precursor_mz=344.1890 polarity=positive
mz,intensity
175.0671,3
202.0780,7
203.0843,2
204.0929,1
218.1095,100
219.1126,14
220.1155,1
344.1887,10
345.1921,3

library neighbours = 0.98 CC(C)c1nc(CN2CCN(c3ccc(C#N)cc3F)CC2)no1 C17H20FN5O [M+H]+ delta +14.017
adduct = [M+H]+
candidate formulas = C15H23F2N5O2 (-0.8 ppm), C18H22FN5O (+2.6 ppm), C14H27F2NO6 (+3.1 ppm), C11H27FN5O4P (+9.5 ppm); 36 CHNOPSFCl formulas within 10 ppm
formula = C18H22FN5O
fragments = 218.1095 C12H13FN3+; 202.0780 C11H9FN3+
smiles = CC(C)Cc1nc(CN2CCN(c3ccc(C#N)cc3F)CC2)no1
instrument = Bruker timsTOF Pro 2
collision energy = 20 eV
ccs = 193.2
